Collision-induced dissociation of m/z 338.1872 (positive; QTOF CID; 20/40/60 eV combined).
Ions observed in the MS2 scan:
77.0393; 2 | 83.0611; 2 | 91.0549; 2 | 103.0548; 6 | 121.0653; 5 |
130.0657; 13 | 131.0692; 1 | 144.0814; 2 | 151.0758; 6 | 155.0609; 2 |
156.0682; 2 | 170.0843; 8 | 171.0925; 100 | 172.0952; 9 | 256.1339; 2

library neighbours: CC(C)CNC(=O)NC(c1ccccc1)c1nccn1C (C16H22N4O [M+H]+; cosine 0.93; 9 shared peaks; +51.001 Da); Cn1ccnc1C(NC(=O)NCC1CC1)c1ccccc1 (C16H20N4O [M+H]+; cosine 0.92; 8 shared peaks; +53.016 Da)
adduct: [M+H]+
candidate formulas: C12H25ClFN7O (+1.8 ppm), C18H28NO3P (-2.2 ppm), C20H23N3O2 (+2.7 ppm), C12H24F5N3O2 (+3.1 ppm), C25H23N (-9.3 ppm); 30 CHNOPSFCl formulas within 10 ppm
formula: C20H23N3O2
precursor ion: C20H24N3O2+
groups: methoxy; secondary amine; benzene ring; imidazole
smiles: COc1ccc(OC)c(CNC(c2ccccc2)c2nccn2C)c1
